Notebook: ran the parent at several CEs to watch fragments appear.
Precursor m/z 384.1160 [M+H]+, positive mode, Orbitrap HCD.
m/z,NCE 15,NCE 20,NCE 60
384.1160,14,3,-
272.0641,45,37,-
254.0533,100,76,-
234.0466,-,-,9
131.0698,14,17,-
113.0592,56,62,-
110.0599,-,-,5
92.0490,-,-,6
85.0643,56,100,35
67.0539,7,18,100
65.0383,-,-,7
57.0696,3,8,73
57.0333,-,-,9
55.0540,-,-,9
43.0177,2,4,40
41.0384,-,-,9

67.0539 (C5H7+) becomes the base peak at high energy, while 254.0533 (C11H7F3N3O+) holds that role at low energy.
Q: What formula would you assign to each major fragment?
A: 272.0641 C11H9F3N3O2+, 254.0533 C11H7F3N3O+, 113.0592 C6H9O2+, 85.0643 C5H9O+, 67.0539 C5H7+, 57.0696 C4H9+, 43.0177 C2H3O+
Q: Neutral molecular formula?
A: C17H16F3N3O4
Q: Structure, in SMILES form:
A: C(F)(F)(F)c1c(C(=O)O)cnn1-c1cccc(NC(=O)C2CCCOC2)c1
